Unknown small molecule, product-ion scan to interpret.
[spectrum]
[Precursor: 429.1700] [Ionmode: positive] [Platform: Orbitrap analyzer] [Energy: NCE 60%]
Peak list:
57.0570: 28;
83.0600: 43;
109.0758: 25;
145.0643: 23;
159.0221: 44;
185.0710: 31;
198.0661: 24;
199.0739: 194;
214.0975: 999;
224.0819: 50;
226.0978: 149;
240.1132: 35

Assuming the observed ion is [M+H]+, M is 429.1700 - 1.0073 = 428.1627 Da.
Taking C20H24N6O3S from the 96 candidates at 5 ppm (-0.8 ppm error, RDBE 12).
Fragment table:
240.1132 C14H14N3O+, loss of C6H11N3O2S
226.0978 C13H12N3O+, loss of C7H13N3O2S
224.0819 C13H10N3O+, loss of C7H15N3O2S
214.0975 C12H12N3O+, loss of C8H13N3O2S
185.0710 C11H9N2O+, loss of C9H16N4O2S
159.0221 C5H7N2O2S+, loss of C15H18N4O
83.0600 C4H7N2+, loss of C16H18N4O3S
These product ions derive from COc1ccccc1-c1ccc(N2CC(N(C)S(=O)(=O)c3c(C)n[nH]c3C)C2)nn1, molecular formula C20H24N6O3S.
Isomers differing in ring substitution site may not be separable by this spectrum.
